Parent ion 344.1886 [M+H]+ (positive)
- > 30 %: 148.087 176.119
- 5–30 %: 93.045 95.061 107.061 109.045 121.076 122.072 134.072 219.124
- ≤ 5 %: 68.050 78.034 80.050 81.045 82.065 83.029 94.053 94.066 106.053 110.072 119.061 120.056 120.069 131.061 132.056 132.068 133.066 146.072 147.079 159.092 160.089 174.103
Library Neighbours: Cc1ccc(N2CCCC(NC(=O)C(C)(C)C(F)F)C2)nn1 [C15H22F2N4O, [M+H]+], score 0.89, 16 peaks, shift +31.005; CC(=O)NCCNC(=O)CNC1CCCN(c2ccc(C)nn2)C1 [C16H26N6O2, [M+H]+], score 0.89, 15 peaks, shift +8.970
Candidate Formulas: C20H26ClN3 (-0.6 ppm), C17H29NO4S (-1.2 ppm), C18H22FN5O (+1.4 ppm), C14H28ClF2N3O2 (-7.2 ppm), C11H27FN5O4P (+8.3 ppm); 37 CHNOPSFCl formulas within 10 ppm
Formula: C18H22FN5O
Precursor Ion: C18H23FN5O+
Groups: urea, benzene ring, piperidine, aryl fluoride
Smiles: c1(C)ccc(N2CCCC(NC(=O)NCc3cccc(F)c3)C2)nn1
Instrument: Bruker timsTOF Pro 2
Collision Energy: 60 eV
Ccs: 176.1
